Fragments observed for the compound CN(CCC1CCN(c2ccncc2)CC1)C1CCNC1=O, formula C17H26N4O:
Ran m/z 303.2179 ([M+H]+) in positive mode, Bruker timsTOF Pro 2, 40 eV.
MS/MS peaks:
+++ (30-100%) at m/z 189.139 [C12H17N2+] 303.219 [C17H27N4O+].
++ (5-30%) at m/z 107.061 [C6H7N2+] 121.076 [C7H9N2+] 133.077 [C8H9N2+] 147.092 [C9H11N2+] 161.108 [C10H13N2+] 175.124 [C11H15N2+] 246.197 [C15H24N3+].
+ (0-5%) at m/z 120.068 [C7H8N2+] 159.093 [C10H11N2+] 187.123 [C12H15N2+] 204.150 [C12H18N3+] 209.166 [C12H21N2O+] 218.166 [C13H20N3+].
